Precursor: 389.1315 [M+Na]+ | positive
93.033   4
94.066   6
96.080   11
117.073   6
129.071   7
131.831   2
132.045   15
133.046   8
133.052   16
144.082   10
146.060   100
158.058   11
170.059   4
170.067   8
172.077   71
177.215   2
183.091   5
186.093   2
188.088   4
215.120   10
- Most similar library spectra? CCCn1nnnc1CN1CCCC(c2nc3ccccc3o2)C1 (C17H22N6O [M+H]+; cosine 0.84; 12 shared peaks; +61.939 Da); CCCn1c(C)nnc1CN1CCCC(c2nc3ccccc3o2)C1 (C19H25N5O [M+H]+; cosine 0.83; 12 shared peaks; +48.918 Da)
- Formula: C16H17F3N6O
- Groups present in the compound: tertiary amine, benzene ring, piperidine, trifluoromethyl
- Candidate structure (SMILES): FC(F)(F)Cn1nnnc1CN1CCCC(c2nc3ccccc3o2)C1
- Instrument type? Bruker timsTOF Pro 2
- Energy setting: 60 eV
- Collision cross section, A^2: 253.3
